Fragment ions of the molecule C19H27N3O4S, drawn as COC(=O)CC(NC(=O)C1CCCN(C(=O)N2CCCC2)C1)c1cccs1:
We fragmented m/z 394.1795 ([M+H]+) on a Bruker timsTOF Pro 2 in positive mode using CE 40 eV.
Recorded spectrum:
84.081 6
98.060 28
112.076 8
127.022 100
127.087 7
137.006 11
155.082 17
169.033 26
181.135 11
209.130 47
